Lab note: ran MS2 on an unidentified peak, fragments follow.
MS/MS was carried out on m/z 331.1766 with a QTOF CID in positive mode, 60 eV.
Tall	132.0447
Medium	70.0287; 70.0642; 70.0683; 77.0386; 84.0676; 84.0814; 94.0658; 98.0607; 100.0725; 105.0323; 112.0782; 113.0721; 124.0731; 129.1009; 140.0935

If [M+H]+ is correct, the neutral compound is 331.1766 - 1.0073 = 330.1693 Da.
Formula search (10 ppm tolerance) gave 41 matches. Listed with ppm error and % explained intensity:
C17H22N4O3 +0.4 ppm, 86%
C10H22N10OS -1.7 ppm, 89%
C11H23N8O2P +3.5 ppm, 89%
C13H18N10O +8.5 ppm, 89%
The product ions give C17H22N4O3 and C13H18N10O the same support; formula: C17H22N4O3 (+0.4 ppm, RDBE 9).
Consistent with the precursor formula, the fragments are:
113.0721 C5H9N2O+, loss of C12H14N2O2
98.0607 C5H8NO+, loss of C12H15N3O2
94.0658 C6H8N+, loss of C11H15N3O3
84.0814 C5H10N+, loss of C12H13N3O3
84.0676 C4H8N2+, loss of C13H15N2O3
77.0386 C6H5+, loss of C11H18N4O3; phenyl
70.0287 C3H4NO+, loss of C14H19N3O2
Suggested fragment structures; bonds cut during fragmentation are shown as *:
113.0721 *C(=O)N1CCN(*)CC1
84.0676 *N1CCN(*)CC1
Formula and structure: C17H22N4O3; O=C(CCn1ncc(=O)c2ccccc21)N1CCN(CCO)CC1
